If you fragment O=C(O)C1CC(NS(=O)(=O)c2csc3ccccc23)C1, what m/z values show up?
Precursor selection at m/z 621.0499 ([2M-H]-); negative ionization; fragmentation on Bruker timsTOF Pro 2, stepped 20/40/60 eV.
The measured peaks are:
133.012 51
196.974 45
211.985 18
310.022 100
